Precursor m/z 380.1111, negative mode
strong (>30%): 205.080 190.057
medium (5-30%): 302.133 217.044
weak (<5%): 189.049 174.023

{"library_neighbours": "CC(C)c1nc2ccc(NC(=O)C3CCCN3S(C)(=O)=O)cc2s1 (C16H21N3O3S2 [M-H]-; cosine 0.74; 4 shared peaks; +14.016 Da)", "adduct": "[M-H]-", "candidate_formulas": "C17H23N3O3S2 (+0.8 ppm), C10H21F2N3O10 (-2.9 ppm), C11H21FN7O3PS (+9.3 ppm); 124 CHNOPSFCl formulas within 10 ppm", "formula": "C17H23N3O3S2", "smiles": "CC(C)(C)c1nc2ccc(NC(=O)C3CCCN3S(C)(=O)=O)cc2s1", "instrument": "Bruker timsTOF Pro 2", "collision_energy": "60 eV", "ccs": "210.2"}
